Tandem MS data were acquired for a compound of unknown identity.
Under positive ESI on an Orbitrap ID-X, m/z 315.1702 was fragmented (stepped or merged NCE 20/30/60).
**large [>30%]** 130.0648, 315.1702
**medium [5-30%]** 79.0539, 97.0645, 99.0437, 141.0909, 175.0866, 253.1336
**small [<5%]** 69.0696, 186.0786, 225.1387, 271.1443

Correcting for [M+H]+, the parent compound comes out at 315.1702 - 1.0073 = 314.1629 Da.
The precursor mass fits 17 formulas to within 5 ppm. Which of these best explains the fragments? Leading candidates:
C18H22N2O3 -0.4 ppm, 100%
C8H20F2N8O3 +0.9 ppm, 91%
C12H23N6O2P +2.9 ppm, 99%
C11H19FN8O2 +4.5 ppm, 100%
Tied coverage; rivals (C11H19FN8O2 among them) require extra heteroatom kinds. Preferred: C18H22N2O3, -0.4 ppm, RDBE 9.
Product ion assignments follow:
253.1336 C16H17N2O+, loss of C2H6O2
175.0866 C10H11N2O+, loss of C8H12O2
141.0909 C8H13O2+, loss of C10H10N2O
130.0648 C9H8N+, loss of C9H15NO3
99.0437 C5H7O2+, loss of C13H16N2O
97.0645 C6H9O+, loss of C12H14N2O2
79.0539 C6H7+, loss of C12H16N2O3
The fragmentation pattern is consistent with O1CCOC2CC(NC(=O)Cn3ccc4ccccc43)CCC12, formula C18H22N2O3.
